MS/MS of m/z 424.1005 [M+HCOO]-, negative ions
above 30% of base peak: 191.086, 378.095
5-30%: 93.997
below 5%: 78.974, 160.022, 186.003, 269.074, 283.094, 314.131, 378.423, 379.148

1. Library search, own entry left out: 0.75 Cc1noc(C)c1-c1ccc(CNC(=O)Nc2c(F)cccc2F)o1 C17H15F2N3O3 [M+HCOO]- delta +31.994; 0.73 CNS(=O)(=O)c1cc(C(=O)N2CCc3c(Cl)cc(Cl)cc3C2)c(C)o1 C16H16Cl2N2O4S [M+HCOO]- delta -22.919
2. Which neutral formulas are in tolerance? C17H21N3O3S2 (-0.4 ppm), C14H19F2N3O5S (+2.5 ppm), C11H24Cl2FN5O2S (+2.9 ppm), C28H13NO (+6.8 ppm), C11H19FN7O3PS (+8.2 ppm); 131 CHNOPSFCl formulas within 10 ppm
3. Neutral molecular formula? C17H21N3O3S2
4. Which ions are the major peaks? 378.095 C17H20N3O3S2-, 191.086 C7H15N2O2S-, 186.003 C10H4NOS-, 93.997 CH4NO2S-
5. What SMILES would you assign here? CS(=O)(=O)NCC1CCCN(C(=O)c2ncsc2-c2ccccc2)C1
6. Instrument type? Bruker timsTOF Pro 2
7. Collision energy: 40 eV
8. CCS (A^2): 269.3
